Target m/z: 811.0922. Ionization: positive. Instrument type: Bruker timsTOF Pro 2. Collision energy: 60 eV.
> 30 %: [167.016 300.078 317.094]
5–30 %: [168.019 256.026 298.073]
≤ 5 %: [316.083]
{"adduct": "[2M+H]+", "neutral_mass": "405.0413", "formula": "C17H15ClF3NO3S", "groups": "amide, alcohol, benzene ring, thiophene, trifluoromethyl, aryl chloride", "smiles": "O=C(NC(CO)c1ccc(Cl)cc1C(F)(F)F)c1cc2c(s1)CCOC2", "name": "N-{1-[4-chloro-2-(trifluoromethyl)phenyl]-2-hydroxyethyl}-4H,6H,7H-thieno[3,2-c]pyran-2-carboxamide"}
